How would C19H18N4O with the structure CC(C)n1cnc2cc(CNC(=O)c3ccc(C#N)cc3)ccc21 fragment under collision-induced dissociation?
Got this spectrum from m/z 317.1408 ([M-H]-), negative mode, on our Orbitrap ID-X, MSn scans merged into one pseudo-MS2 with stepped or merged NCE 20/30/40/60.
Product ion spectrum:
220.134/100.0 317.141/55.3(C19H17N4O-) 102.034/51.4 177.128/25.9 202.123/22.3 41.998/18.6(CNO-) 186.092/10.6 176.120/4.4(C10H14N3-) 187.100/3.9 96.008/3.7
